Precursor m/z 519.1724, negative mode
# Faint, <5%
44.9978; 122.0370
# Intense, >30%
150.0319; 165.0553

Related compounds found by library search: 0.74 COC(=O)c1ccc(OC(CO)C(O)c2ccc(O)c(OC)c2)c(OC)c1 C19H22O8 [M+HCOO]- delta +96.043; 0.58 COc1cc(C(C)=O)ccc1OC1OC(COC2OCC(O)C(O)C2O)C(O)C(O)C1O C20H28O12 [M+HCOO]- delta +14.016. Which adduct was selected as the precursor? [M+HCOO]-. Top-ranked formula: C21H30O12. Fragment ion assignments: 165.0553 C9H9O3-; 150.0319 C8H6O3-. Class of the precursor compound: Organic oxygen compounds > Organooxygen compounds > Carbohydrates and carbohydrate conjugates. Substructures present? ketone, alcohol, methoxy, glycoside, benzene ring. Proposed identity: 2-methoxy-4-acetylphenol 1-O-alpha-rhamnopyranosyl-(1''->6')-beta-glucopyranoside. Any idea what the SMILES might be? COc1cc(C(C)=O)ccc1OC1OC(COC2OC(C)C(O)C(O)C2O)C(O)C(O)C1O. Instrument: Orbitrap ID-X. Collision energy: NCE 60.
